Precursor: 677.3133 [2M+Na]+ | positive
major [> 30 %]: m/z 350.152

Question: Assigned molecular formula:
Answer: C15H25N3O3S
Question: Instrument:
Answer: Bruker timsTOF Pro 2
Question: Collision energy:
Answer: 40 eV
Question: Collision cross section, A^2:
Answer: 263.3
